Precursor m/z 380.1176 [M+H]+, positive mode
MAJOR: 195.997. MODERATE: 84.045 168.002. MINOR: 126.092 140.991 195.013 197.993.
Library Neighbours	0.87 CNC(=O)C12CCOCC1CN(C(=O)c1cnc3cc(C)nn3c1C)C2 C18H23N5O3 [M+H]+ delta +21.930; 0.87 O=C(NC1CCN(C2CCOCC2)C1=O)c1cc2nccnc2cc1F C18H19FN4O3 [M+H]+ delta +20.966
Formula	C18H19ClFN3O3
Smiles	Cc1onc(-c2c(F)cccc2Cl)c1C(=O)NC1CCN(C(C)C)C1=O
Name	3-(2-chloro-6-fluorophenyl)-5-methyl-N-[2-oxo-1-(propan-2-yl)pyrrolidin-3-yl]-1,2-oxazole-4-carboxamide
Instrument	Bruker timsTOF Pro 2
Collision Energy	40 eV
Ccs	183.2
